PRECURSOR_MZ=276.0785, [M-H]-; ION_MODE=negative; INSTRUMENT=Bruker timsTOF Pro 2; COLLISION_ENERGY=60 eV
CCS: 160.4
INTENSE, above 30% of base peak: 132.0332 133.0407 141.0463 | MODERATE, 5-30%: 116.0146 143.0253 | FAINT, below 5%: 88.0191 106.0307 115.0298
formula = C16H11N3O2
groups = amide, phenol, nitrile, benzene ring, indole
smiles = N#Cc1ccc(O)c(NC(=O)c2cccc3cc[nH]c23)c1
